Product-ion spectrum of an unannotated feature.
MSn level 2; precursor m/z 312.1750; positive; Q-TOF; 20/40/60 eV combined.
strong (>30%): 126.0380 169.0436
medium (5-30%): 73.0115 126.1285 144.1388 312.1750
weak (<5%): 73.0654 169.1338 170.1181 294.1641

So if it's [M+H]+, the molecule itself is 312.1750 - 1.0073 = 311.1677 Da.
25 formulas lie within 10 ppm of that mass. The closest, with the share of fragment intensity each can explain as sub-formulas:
C15H25N3O2S +3.1 ppm, 97%
C8H22FN9OS +8.1 ppm, 67%
C20H25NS -9.8 ppm, 55%
Selected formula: C15H25N3O2S (error +3.1 ppm, RDBE 5).
Taking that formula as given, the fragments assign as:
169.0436 C7H9N2OS+, loss of C8H17NO
144.1388 C8H18NO+, loss of C7H8N2OS
126.1285 C8H16N+, loss of C7H10N2O2S
126.0380 C6H8NS+, loss of C9H18N2O2
These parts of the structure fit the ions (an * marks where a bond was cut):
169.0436 *C(=O)NC(C)c1ncc(C)s1
144.1388 *N1CC(C)(C)OC(C)(C)C1
126.0380 *C(C)c1ncc(C)s1
Compound: 2,2,6,6-tetramethyl-N-[1-(5-methyl-1,3-thiazol-2-yl)ethyl]morpholine-4-carboxamide. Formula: C15H25N3O2S. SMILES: Cc1cnc(C(C)NC(=O)N2CC(C)(C)OC(C)(C)C2)s1.
